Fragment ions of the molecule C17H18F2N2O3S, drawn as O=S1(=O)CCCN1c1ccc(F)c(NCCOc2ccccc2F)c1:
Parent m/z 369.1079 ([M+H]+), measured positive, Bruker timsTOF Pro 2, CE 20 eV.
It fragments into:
# high (>30%)
257.076 369.109 [C17H19F2N2O3S+]
# mid (5-30%)
165.083 [C9H10FN2+] 191.098 [C11H12FN2+]
